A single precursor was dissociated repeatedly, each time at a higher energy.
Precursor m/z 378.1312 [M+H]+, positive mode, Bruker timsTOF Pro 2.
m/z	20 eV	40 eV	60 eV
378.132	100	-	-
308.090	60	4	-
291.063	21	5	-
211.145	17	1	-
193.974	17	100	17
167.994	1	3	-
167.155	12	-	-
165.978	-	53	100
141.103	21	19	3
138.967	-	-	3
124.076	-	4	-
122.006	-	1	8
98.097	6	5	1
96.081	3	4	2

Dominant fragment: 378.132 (C18H24N3O2S2+) at low energy, 165.978 (C7H4NS2+) at high energy.
fragments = 308.090 C14H18N3OS2+; 291.063 C14H15N2OS2+; 211.145 C11H19N2O2+; 193.974 C8H4NOS2+; 167.155 C10H19N2+; 165.978 C7H4NS2+; 141.103 C7H13N2O+
formula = C18H23N3O2S2
smiles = CCCC(=O)NCC1CCCN(C(=O)c2cnc(-c3ccsc3)s2)C1
